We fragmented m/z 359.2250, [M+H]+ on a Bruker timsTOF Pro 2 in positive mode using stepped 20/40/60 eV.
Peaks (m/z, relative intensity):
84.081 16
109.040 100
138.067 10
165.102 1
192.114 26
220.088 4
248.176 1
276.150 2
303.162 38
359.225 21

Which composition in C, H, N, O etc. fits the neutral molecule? C20H27FN4O. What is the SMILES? Cc1cc(C(=O)N2CCC(Nc3ccccc3F)CC2)nn1C(C)(C)C. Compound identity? 1-(1-tert-butyl-5-methyl-1H-pyrazole-3-carbonyl)-N-(2-fluorophenyl)piperidin-4-amine.
